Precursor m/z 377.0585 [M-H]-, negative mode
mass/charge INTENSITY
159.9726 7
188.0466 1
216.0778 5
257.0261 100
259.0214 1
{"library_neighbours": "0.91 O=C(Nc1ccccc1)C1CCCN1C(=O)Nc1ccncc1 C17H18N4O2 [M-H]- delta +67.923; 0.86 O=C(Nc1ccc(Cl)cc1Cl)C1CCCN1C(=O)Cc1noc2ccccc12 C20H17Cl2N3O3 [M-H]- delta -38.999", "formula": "C17H16Cl2N4O2", "fragments": "257.0261 C11H11Cl2N2O-, 216.0778 C11H10N3O2-, 159.9726 C6H4Cl2N-", "groups": "amide; urea; benzene ring; pyridine; pyrrolidine; aryl chloride", "smiles": "O=C(Nc1cc(Cl)cc(Cl)c1)C1CCCN1C(=O)Nc1ccncc1", "instrument": "Bruker timsTOF Pro 2", "collision_energy": "20 eV", "ccs": "243.2"}
